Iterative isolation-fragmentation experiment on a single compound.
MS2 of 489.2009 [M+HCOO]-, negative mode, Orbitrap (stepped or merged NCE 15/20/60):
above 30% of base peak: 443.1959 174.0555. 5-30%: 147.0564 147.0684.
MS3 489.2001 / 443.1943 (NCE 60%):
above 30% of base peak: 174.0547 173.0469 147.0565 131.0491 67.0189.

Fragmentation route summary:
C24H25N8O4-, minus CH2O2 gives C23H23N8O2-
Formula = C23H24N8O2
Smiles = O=C(Nc1ccc2[nH]nc(NC(=O)C3CCn4ccnc4C3)c2c1)C1CCn2ccnc2C1
